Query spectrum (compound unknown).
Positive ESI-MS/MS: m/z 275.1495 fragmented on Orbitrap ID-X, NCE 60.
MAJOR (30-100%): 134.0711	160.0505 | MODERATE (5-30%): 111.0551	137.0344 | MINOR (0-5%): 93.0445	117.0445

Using [M+H]+, the arithmetic 275.1495 - 1.0073 gives 274.1422 Da for M.
7 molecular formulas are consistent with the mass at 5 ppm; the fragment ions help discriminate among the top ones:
C9H19ClN8 +0.4 ppm, 45%
C14H26OS2 -1.0 ppm, 0%
C13H22O6 +2.1 ppm, 0%
C14H18N4O2 -2.7 ppm, 100%
C6H20ClFN8O -3.8 ppm, 49%
C14H18N4O2 was retained as the molecular formula: -2.7 ppm, RDBE 8, best fragment agreement.
Annotated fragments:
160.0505 C8H6N3O+, loss of C6H13NO
134.0711 C7H8N3+, loss of C7H11NO2
117.0445 C7H5N2+, loss of C7H14N2O2
111.0551 C5H7N2O+, loss of C9H12N2O
Annotation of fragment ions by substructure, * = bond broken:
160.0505 *C(=O)Nc1ccn2ccnc2c1
134.0711 *Nc1ccn2ccnc2c1
117.0445 *c1ccn2ccnc2c1
Hence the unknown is CC1(NC(=O)Nc2ccn3ccnc3c2)CCCOC1, corresponding to C14H18N4O2.
